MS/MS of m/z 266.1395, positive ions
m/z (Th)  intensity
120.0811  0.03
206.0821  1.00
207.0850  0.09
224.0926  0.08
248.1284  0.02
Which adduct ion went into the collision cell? [M+H]+. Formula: C14H19NO4. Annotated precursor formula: C14H20NO4+. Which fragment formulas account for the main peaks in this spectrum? 224.0926 C11H14NO4+; 206.0821 C11H12NO3+. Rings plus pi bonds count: 6. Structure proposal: Cc1cc(C)c(C(=O)O)cc1NC(=O)COC(C)C. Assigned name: 2,4-dimethyl-5-[2-(propan-2-yloxy)acetamido]benzoic acid. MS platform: Bruker timsTOF Pro 2. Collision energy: 20 eV.
